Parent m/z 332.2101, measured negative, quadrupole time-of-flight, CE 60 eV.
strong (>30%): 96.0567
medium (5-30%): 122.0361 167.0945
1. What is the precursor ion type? [M-H]-
2. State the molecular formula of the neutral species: C17H27N5O2
3. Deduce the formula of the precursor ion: C17H26N5O2-
4. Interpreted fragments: 167.0945 C7H11N4O-; 122.0361 C5H4N3O-; 96.0567 C4H6N3-
5. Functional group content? amide, tertiary amine, pyrazole
6. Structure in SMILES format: Cc1cc(NC(=O)CN(C)Cc2c(C)noc2C)n(C(C)(C)C)n1
